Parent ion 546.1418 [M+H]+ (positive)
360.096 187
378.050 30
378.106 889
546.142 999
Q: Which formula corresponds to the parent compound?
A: C25H22F3N5O4S
Q: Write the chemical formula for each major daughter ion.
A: 360.096 C18H13F3N3O2+
Q: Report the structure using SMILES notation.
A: Cc1c(-c2ccnn2C)cc(C(=O)NCc2ccc(S(C)(=O)=O)cn2)c(=O)n1-c1cccc(C(F)(F)F)c1
Q: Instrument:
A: Orbitrap ID-X
Q: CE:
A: NCE 20%
